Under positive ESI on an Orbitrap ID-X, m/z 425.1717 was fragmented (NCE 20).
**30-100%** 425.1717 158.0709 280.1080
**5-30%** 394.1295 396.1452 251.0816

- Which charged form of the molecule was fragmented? [M+H]+
- Formula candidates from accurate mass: C24H20N6O2 (-0.8 ppm), C17H29ClF4O5 (+1.1 ppm), C11H31Cl2N8O3P (+2.5 ppm), C13H30F2N4O5S2 (+4.4 ppm); 96 CHNOPSFCl formulas within 5 ppm
- Write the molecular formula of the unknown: C24H20N6O2
- What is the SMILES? c1(CNC(=O)c2cc(-c3ccc(C)cc3)nc3onc(C)c23)nncn1-c1ccccc1
